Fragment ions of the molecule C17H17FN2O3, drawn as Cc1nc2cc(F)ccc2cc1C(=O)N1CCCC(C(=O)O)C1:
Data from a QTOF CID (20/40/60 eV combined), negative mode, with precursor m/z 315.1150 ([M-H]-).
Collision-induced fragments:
- above 30% of base peak: 160.057 [C10H7FN-] 271.124 [C16H16FN2O-] 315.115 [C17H16FN2O3-]
Collision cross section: 182.3
